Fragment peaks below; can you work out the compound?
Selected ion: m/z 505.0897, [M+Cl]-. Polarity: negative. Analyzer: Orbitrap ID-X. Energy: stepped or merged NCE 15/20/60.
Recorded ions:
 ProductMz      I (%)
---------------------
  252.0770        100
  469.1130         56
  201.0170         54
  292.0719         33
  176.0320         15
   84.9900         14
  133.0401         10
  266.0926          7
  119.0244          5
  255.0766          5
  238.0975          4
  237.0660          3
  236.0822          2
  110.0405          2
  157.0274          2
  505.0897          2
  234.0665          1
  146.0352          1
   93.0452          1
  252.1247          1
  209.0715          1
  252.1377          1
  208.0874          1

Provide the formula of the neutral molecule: C23H17F3N4O4
Proposed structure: O=C(Cn1c(=O)n(Cc2ccccc2)c(=O)c2ncccc21)Nc1ccc(OC(F)(F)F)cc1
